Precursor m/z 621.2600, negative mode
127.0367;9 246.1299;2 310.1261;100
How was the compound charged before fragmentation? [2M-H]-
Neutral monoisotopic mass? 311.1333
What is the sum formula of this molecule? C16H19F2NO3
MS2 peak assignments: 310.1261 C16H18F2NO3-; 127.0367 C7H5F2-
Compound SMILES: Cc1ccc(C(=O)N2CCCC(CCC(=O)O)C2)c(F)c1F
Compound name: 3-[1-(2,3-difluoro-4-methylbenzoyl)piperidin-3-yl]propanoic acid
Which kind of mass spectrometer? Bruker timsTOF Pro 2
Energy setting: stepped 20/40/60 eV
Collision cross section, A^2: 235.9
